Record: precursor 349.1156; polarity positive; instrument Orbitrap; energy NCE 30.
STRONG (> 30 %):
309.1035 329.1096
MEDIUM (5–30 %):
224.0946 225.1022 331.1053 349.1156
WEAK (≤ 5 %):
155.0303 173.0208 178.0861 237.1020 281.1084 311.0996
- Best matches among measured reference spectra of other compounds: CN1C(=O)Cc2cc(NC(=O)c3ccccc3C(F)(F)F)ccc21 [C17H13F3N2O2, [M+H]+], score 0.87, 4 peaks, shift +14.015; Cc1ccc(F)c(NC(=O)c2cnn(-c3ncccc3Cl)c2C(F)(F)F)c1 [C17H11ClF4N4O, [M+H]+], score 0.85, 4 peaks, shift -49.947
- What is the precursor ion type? [M+H]+
- What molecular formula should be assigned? C18H15F3N2O2
- Peak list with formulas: 331.1053 C18H14F3N2O+; 329.1096 C18H15F2N2O2+; 309.1035 C18H14FN2O2+; 225.1022 C14H13N2O+; 224.0946 C14H12N2O+
- Structure, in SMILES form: O=C(Nc1cccc(N2CCCC2=O)c1)c1ccc(C(F)(F)F)cc1
